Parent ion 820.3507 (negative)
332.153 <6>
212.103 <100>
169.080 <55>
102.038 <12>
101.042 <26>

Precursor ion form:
[M+HCOO]-
Formula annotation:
C40H53N7O5S2
Main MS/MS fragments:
212.103 C9H14N3O3-; 169.080 C8H13N2S-
What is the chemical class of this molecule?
Amino acids, peptides, and analogues
Proposed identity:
Cobicistat
Inferred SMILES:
CC(C)c1nc(CN(C)C(=O)NC(CCN2CCOCC2)C(=O)NC(CCC(Cc2ccccc2)NC(=O)OCc2cncs2)Cc2ccccc2)cs1
Which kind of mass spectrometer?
Orbitrap ID-X
CE:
NCE 60%
